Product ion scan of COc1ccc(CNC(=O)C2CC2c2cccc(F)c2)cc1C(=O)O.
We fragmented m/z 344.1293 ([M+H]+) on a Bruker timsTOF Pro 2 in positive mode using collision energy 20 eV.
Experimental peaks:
135.0442 = 0.069 "C8H7O2+" / 153.0547 = 0.039 "C8H9O3+" / 163.0559 = 0.148 "C10H8FO+" / 165.0553 = 1.000 / 326.1196 = 0.450 "C19H17FNO3+"
CCS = 187.1
